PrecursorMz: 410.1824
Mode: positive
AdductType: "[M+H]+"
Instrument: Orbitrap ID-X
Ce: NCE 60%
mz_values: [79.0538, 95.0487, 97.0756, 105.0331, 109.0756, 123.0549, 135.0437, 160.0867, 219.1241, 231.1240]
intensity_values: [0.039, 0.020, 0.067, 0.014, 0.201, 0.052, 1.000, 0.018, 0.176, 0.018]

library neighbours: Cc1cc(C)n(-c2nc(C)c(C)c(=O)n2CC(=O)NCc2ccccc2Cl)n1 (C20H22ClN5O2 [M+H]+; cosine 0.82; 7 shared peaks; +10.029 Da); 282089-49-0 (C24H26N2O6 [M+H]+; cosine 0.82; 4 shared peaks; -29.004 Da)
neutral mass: 409.1750
formula: C21H23N5O4
precursor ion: C21H24N5O4+
diagnostic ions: 135.0437 = methylenedioxybenzyl or methoxybenzoyl
smiles: Cc1cc(C)n(-c2nc(C)c(C)c(=O)n2CC(=O)NCc2ccc3c(c2)OCO3)n1
